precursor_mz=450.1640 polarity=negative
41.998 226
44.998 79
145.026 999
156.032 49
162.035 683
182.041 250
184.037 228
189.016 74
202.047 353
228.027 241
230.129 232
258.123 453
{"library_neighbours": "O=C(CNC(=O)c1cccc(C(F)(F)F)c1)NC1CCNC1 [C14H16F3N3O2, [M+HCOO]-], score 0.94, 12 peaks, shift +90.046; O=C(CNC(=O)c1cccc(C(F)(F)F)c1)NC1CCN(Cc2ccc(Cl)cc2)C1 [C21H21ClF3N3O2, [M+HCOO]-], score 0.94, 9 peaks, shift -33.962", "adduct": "[M+HCOO]-", "candidate_formulas": "C13H26F3N5O4S (+0.1 ppm), C21H22F3N3O2 (-1.5 ppm), C14H22F3N9S (-3.2 ppm); 60 CHNOPSFCl formulas within 5 ppm", "formula": "C21H22F3N3O2", "fragments": "230.129 C13H16N3O-, 156.032 C9H4N2O-, 41.998 CNO-", "smiles": "O=C(CNC(=O)c1cccc(C(F)(F)F)c1)NC1CCN(Cc2ccccc2)C1", "instrument": "Orbitrap ID-X", "collision_energy": "60% (normalized)"}
